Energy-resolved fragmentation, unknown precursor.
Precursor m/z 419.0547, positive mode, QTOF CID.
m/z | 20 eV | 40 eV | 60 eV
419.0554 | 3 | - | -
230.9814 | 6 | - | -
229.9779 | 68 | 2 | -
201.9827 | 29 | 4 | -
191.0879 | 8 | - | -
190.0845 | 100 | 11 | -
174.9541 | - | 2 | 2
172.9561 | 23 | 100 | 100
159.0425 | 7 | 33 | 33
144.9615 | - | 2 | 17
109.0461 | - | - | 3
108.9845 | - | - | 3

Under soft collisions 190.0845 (C9H11F3N+) leads; under hard collisions 172.9561 (C7H3Cl2O+) leads.
1. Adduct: [M+H]+
2. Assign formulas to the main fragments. 229.9779 C9H6Cl2NO2+; 190.0845 C9H11F3N+; 172.9561 C7H3Cl2O+; 159.0425 C8H6F3+
3. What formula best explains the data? C18H15Cl2F3N2O2
4. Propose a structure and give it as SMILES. CN(Cc1ccc(C(F)(F)F)cc1)C(=O)CNC(=O)c1ccc(Cl)cc1Cl
